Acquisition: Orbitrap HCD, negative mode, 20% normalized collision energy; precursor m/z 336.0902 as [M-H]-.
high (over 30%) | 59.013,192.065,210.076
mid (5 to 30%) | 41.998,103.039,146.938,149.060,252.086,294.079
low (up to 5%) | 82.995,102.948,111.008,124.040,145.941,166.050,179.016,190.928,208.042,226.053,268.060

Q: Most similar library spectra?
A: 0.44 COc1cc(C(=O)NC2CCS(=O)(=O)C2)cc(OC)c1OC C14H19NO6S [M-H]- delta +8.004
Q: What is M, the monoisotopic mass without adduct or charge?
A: 337.0984
Q: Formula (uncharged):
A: C16H19NO5S
Q: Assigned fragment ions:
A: 294.079 C14H16NO4S-; 226.053 C10H12NO3S-; 210.076 C10H12NO4-; 192.065 C10H10NO3-; 166.050 C8H8NO3-; 59.013 C2H3O2-; 41.998 CNO-
Q: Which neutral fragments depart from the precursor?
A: C2H2O (ketene) to 294.079
Q: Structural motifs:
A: ester, amide, alcohol, furan, thiophene
Q: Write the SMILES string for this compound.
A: CC(=O)OC(C)(C)C(=O)NCC(O)(c1ccco1)c1cccs1
